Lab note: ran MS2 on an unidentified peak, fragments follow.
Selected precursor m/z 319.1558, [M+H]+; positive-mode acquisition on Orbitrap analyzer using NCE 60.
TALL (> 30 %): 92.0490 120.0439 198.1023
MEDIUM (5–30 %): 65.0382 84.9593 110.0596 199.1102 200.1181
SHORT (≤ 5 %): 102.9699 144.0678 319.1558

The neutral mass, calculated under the [M+H]+ assumption, is 319.1558 - 1.0073 = 318.1485 Da.
Candidate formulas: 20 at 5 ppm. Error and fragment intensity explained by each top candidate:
C19H18N4O +1.5 ppm, 92%
C16H19FN4O2 -2.1 ppm, 92%
C9H16F2N10O +2.7 ppm, 92%
Rather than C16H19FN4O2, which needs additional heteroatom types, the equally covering C19H18N4O is selected (+1.5 ppm, RDBE 13).
Diagnostic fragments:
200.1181 C12H14N3+, loss of C7H5NO
199.1102 C12H13N3+, loss of C7H6NO
198.1023 C12H12N3+, loss of C7H7NO
144.0678 C9H8N2+, loss of C10H11N2O
120.0439 C7H6NO+, loss of C12H13N3
92.0490 C6H6N+, loss of C13H13N3O
Fragment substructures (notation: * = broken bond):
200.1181 *N1CCCn2cc(-c3ccccc3)nc21
199.1102 *N1CCCn2cc(-c3ccccc3)nc21
198.1023 *N1CCCn2cc(-c3ccccc3)nc21
144.0678 *c1nc(-c2ccccc2)cn1*
The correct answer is 2-METHYL-5-{2-PHENYL-5H,6H,7H,8H-IMIDAZO[1,2-A]PYRIMIDINE-8-CARBONYL}PYRIDINE, C19H18N4O, SMILES Cc1ccc(C(=O)N2CCCn3cc(-c4ccccc4)nc32)cn1.
